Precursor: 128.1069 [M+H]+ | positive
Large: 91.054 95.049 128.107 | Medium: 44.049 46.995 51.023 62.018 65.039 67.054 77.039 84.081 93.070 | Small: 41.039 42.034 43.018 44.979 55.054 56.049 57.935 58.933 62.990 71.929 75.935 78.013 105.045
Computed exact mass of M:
127.0997
Candidate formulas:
C7H13NO (-0.7 ppm)
Proposed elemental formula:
C7H13NO
Chemotaxonomic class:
Alkaloids and derivatives > Tropane alkaloids
Biosynthetic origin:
Alkaloids / Ornithine alkaloids / Tropane alkaloids
Proposed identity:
Nortropine
Structural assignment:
OC1CC2CCC(C1)N2
Reported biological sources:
Morus alba, Forsythia koreana
Instrument:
Orbitrap ID-X, MSn scans merged into one pseudo-MS2
Which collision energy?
NCE 20/40/60 merged
